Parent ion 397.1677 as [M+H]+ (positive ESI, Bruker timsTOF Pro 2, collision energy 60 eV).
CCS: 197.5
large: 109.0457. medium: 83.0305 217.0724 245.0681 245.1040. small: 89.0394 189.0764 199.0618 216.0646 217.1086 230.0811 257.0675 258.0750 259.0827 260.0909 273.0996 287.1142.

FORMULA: C21H21FN4O3
SMILES: CCCc1nc2c3cc(OC)c(OC)cc3n(Cc3cccc(F)c3)c(=O)n2n1
